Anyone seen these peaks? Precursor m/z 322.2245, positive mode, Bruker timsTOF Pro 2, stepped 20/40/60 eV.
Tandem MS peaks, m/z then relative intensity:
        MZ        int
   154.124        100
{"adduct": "[M+H]+", "formula": "C16H27N5O2", "smiles": "C1CCC2C(C1)OCCN2Cc1nnnn1CC1CCOCC1"}
